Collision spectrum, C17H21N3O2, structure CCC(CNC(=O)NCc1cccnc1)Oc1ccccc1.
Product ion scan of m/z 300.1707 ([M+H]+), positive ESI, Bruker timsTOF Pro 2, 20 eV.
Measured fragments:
300.1715 (999, C17H22N3O2+), 206.1296 (653, C11H16N3O+), 135.0559 (612, C7H7N2O+), 166.1232 (370, C10H16NO+), 72.0809 (176, C4H10N+), 109.0766 (59, C6H9N2+), 92.0502 (25, C6H6N+)
CCS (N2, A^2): 166.3
